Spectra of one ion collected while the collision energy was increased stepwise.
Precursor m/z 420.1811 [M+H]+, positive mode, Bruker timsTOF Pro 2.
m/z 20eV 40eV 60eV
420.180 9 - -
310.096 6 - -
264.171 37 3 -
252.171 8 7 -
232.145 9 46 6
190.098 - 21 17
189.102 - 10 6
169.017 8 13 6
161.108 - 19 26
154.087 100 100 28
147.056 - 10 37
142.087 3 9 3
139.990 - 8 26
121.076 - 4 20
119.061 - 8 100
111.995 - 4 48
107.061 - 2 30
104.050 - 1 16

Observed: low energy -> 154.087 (C8H12NO2+) base peak; high energy -> 119.061 (C7H7N2+) base peak.
FRAGMENTS	264.171 C14H22N3O2+; 232.145 C13H18N3O+; 169.017 C7H6ClN2O+; 161.108 C10H13N2+; 154.087 C8H12NO2+; 147.056 C8H7N2O+; 139.990 C6H3ClNO+; 121.076 C7H9N2+
FORMULA	C20H26ClN5O3
SMILES	COCCN1C(=O)CC(CNC(=O)c2cc(Cl)ccn2)C1c1cnn(C(C)C)c1
